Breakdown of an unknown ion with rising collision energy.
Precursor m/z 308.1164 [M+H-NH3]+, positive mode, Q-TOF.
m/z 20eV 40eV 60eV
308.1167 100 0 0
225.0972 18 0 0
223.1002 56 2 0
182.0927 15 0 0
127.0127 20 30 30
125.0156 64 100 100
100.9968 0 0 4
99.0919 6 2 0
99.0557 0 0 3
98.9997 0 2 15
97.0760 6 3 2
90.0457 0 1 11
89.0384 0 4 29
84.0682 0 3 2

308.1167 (C15H19ClN3O2+) dominates at low energy and 125.0156 (C7H6Cl+) at high energy.
Composition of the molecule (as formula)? C15H21ClN4O2
In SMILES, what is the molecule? NC(=O)NC(=O)CCN1CCN(Cc2ccc(Cl)cc2)CC1
